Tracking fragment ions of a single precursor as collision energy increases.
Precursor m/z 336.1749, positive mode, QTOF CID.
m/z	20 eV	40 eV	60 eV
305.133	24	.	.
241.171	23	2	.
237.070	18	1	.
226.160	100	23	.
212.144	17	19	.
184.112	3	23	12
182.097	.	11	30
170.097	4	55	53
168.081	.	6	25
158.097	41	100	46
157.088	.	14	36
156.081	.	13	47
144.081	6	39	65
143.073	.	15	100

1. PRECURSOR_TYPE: [M+H]+
2. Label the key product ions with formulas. 305.133 C16H21N2O2S+, 237.070 C11H13N2O2S+, 158.097 C11H12N+, 157.088 C11H11N+, 156.081 C11H10N+, 144.081 C10H10N+, 143.073 C10H9N+
3. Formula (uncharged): C17H25N3O2S
4. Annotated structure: Cc1cccc2[nH]cc(CCNS(=O)(=O)N(C)C(C)C3CC3)c12
